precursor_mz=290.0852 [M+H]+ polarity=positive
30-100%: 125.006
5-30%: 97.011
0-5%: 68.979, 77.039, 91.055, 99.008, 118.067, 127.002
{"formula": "C15H15NO3S", "fragments": "125.006 C6H5OS+; 97.011 C5H5S+; 91.055 C7H7+", "diagnostic_ions": "91.055 = benzyl/tropylium, 77.039 = phenyl", "smiles": "Cc1ccc(C(=O)Nc2ccc(CCC(=O)O)cc2)s1", "name": "3-[4-(5-methylthiophene-2-amido)phenyl]propanoic acid", "instrument": "Bruker timsTOF Pro 2", "collision_energy": "60 eV", "ccs": "169.9"}
